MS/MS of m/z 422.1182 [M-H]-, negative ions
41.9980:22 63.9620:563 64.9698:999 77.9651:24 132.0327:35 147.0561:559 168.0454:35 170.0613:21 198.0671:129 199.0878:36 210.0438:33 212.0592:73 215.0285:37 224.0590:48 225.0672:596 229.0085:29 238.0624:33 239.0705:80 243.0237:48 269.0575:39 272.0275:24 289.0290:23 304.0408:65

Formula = C22H21N3O4S
Fragments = 243.0237 C12H7N2O2S-; 225.0672 C13H9N2O2-; 224.0590 C13H8N2O2-; 215.0285 C11H7N2OS-; 212.0592 C12H8N2O2-; 199.0878 C12H11N2O-; 64.9698 HO2S-; 63.9620 O2S-
Groups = lactam, sulfonamide, benzene ring, pyridine
Smiles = Cc1ccc(CNS(=O)(=O)c2ccc3c(c2)C(=O)N(C)c2ncccc2O3)cc1C
Name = N-(3,4-dimethylbenzyl)-11-methyl-10-oxo-10,11-dihydropyrido[3,2-b][1,4]benzoxazepine-8-sulfonamide
Instrument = Orbitrap ID-X
Collision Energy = NCE 60
